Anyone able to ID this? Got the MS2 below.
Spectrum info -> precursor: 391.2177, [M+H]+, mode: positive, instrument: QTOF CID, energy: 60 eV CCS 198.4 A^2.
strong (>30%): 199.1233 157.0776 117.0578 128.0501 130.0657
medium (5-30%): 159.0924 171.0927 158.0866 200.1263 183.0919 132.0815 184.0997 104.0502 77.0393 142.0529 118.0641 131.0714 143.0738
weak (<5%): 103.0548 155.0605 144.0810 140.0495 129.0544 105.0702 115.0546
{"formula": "C20H30N4O2S", "smiles": "C1CCC(NCc2cn(-c3ccccc3)nc2C(C)C)C(NS(C)(=O)=O)C1"}
